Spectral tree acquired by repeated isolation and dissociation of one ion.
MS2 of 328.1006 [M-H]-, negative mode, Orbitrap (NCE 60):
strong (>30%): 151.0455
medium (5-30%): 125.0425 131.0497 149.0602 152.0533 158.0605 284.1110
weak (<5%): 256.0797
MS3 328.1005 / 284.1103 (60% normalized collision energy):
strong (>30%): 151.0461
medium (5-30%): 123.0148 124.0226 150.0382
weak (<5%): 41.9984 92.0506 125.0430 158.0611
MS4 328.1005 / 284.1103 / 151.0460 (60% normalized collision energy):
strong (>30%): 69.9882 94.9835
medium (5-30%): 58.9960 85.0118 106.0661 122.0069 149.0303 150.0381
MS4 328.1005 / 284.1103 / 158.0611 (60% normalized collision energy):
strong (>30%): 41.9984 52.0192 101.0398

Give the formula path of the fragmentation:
C18H18NO3S-, minus CO2 gives C17H18NOS-, minus C9H9O gives C8H9NS-
Question: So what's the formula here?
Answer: C18H19NO3S
Question: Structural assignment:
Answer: c1(CCC(=O)Nc2sc3c(c2C(=O)O)CCCC3)ccccc1
